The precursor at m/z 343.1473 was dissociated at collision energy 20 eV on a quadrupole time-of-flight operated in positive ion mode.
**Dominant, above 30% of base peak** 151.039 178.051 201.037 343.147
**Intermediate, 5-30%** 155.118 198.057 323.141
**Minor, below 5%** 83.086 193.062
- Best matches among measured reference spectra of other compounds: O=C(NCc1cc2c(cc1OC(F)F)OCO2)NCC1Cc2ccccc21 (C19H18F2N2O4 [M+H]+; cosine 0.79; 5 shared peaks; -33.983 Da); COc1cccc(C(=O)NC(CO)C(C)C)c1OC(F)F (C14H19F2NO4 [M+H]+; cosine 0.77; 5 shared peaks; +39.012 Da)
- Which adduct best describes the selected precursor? [M+H]+
- Candidate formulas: C11H26N4O4S2 (+1.4 ppm), C16H20F2N2O4 (+2.7 ppm), C11H20F6N2O3 (+6.5 ppm), C11H19ClN10O (-9.2 ppm); 66 CHNOPSFCl formulas within 10 ppm
- What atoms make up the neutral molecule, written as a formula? C16H20F2N2O4
- Fragment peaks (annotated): 323.141 C16H20FN2O4+; 201.037 C9H7F2O3+; 198.057 C9H9FNO3+; 155.118 C8H15N2O+; 151.039 C8H7O3+
- Which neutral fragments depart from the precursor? FH (hydrogen fluoride) to 323.141
- Structure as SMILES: O=C(NCc1cc2c(cc1OC(F)F)OCO2)NC1CCCCC1
- Chemical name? 1-cyclohexyl-3-{[6-(difluoromethoxy)-1,3-dioxaindan-5-yl]methyl}urea
